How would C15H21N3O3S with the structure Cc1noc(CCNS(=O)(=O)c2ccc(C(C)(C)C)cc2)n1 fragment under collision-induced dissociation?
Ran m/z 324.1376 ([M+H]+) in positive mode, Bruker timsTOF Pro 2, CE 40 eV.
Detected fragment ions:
91.0545, 41 | 93.0700, 7 | 99.0551, 4 | 105.0701, 62 | 111.0555, 8 | 115.0544, 4 | 117.0698, 6 | 118.0775, 7
131.0860, 10 | 133.1015, 100 | 161.1080, 19 | 197.0634, 5
Ion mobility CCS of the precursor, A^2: 180.2
